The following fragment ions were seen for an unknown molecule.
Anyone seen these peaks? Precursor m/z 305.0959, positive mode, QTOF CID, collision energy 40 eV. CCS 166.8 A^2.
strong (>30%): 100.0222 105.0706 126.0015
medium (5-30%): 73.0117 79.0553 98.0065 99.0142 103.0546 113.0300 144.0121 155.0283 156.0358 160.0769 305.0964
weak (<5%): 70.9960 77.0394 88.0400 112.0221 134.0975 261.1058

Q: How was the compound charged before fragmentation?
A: [M+H]+
Q: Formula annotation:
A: C15H16N2O3S
Q: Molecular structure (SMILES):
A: Cc1ncsc1C(=O)N(CCc1ccccc1)CC(=O)O
